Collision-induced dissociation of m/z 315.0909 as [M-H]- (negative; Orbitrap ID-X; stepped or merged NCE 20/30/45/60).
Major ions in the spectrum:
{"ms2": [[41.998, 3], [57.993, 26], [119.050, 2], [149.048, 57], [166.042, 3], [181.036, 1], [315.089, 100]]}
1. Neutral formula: C17H17ClN2O2
2. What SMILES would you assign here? O=C(NO)c1ccc(CN2CCCc3cc(Cl)ccc32)cc1
